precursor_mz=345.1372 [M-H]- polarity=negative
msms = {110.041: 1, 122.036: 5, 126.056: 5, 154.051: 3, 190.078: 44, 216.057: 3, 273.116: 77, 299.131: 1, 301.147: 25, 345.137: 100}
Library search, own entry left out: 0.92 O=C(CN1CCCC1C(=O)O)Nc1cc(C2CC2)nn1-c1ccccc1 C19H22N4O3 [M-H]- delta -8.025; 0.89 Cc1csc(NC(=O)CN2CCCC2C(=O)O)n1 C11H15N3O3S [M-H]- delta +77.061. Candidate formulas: C11H27ClN4O4S (+0.9 ppm), C17H19FN4O3 (+1.0 ppm), C16H26O6S (-1.5 ppm), C16H24ClFN2O3 (-4.3 ppm); 70 CHNOPSFCl formulas within 10 ppm. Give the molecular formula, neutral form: C17H19FN4O3. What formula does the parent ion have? C17H18FN4O3-. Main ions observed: 301.147 C16H18FN4O-, 273.116 C14H14FN4O-, 190.078 C10H9FN3-, 126.056 C6H8NO2-, 122.036 C5H4N3O-. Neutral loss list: CO2 (carbon dioxide) to 301.147. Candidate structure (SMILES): Cc1cc(NC(=O)CN2CCCC2C(=O)O)n(-c2ccc(F)cc2)n1. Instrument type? Bruker timsTOF Pro 2. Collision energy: stepped 20/40/60 eV. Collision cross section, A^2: 182.6.
